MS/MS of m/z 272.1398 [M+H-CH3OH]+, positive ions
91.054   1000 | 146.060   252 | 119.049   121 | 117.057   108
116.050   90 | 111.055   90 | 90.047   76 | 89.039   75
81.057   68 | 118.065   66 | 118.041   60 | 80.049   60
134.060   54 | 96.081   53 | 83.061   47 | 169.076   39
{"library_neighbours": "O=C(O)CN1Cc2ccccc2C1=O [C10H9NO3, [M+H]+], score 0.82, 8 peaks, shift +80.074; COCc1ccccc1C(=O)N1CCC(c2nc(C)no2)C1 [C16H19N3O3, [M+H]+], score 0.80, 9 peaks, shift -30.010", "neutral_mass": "303.1583", "candidate_formulas": "C8H23ClFN7O2 (+0.5 ppm), C16H21N3O3 (+1.5 ppm), C13H22FN3O4 (-2.3 ppm), C14H18FN7 (-6.7 ppm); 20 CHNOPSFCl formulas within 10 ppm", "formula": "C16H21N3O3", "fragments": "146.060 C9H8NO+, 119.049 C8H7O+, 117.057 C8H7N+, 116.050 C8H6N+, 91.054 C7H7+", "diagnostic_ions": "91.054 = benzyl/tropylium", "smiles": "COCc1ccccc1C(=O)N1CCC2C(C1)NC(=O)N2C", "instrument": "Bruker timsTOF Pro 2", "collision_energy": "60 eV", "ccs": "157.3"}
